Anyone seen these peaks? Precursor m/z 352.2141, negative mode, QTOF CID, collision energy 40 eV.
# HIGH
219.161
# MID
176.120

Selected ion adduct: [M-H]-. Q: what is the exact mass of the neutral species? 353.2216. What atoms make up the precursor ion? C20H26N5O-. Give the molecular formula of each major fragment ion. 219.161 C12H19N4-, 176.120 C10H14N3-. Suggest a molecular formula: C20H27N5O. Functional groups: amide; pyrrolidine. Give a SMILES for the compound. CC(C)c1n[nH]c(C2CN(C(=O)c3[nH]ccc3C3CC3)CC2C2CC2)n1.
